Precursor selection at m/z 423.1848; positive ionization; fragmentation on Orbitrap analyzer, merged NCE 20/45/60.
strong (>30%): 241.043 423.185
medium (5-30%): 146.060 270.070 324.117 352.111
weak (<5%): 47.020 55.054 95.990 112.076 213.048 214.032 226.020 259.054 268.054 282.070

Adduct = [M+H]+
Formula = C23H26N4O2S
Smiles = Cc1ccc(-n2c(N3CCC(C(=O)NCC4CC4)CC3)nc3ccsc3c2=O)cc1
Name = N-(CYCLOPROPYLMETHYL)-1-[3-(4-METHYLPHENYL)-4-OXO-3H,4H-THIENO[3,2-D]PYRIMIDIN-2-YL]PIPERIDINE-4-CARBOXAMIDE
